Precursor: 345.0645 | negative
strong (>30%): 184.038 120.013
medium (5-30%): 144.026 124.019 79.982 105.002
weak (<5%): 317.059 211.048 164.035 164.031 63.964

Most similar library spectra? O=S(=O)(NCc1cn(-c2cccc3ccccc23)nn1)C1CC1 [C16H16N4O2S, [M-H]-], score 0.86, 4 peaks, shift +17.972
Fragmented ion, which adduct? [M-H]-
Monoisotopic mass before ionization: 346.0711
Formula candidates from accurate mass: C13H13F3N4O2S (+1.9 ppm), C18H16ClFN2S (+3.2 ppm), C13H11ClN8O2 (+7.0 ppm); 118 CHNOPSFCl formulas within 10 ppm
Composition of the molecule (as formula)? C13H13F3N4O2S
Identify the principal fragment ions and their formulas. 120.013 C3H6NO2S-, 105.002 C3H5O2S-, 79.982 H2NO2S-
Putative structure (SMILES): O=S(=O)(NCc1cn(-c2ccccc2C(F)(F)F)nn1)C1CC1
Instrument: Bruker timsTOF Pro 2
Which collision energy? stepped 20/40/60 eV
Collision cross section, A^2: 179.6
